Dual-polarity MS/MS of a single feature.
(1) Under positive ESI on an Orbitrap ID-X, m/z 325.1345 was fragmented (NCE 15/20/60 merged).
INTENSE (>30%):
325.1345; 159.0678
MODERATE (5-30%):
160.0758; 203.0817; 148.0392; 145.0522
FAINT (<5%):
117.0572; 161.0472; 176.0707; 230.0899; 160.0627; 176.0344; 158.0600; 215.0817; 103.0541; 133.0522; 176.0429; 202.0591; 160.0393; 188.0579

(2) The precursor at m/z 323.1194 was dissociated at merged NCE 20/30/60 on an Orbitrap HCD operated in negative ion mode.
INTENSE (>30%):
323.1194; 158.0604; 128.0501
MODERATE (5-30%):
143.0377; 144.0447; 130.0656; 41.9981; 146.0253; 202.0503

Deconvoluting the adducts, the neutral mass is 324.1272 from 325.1345 as [M+H]+, 324.1267 from 323.1194 as [M-H]-.
Predicted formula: C19H17FN2O2. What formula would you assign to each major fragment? from the [M+H]+ precursor, 203.0817 C11H11N2O2+, 160.0758 C10H10NO+, 159.0678 C10H9NO+, 145.0522 C9H7NO+, 117.0572 C8H7N+. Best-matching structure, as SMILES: COc1ccc2nccc(C(=O)NCCc3ccc(F)cc3)c2c1.
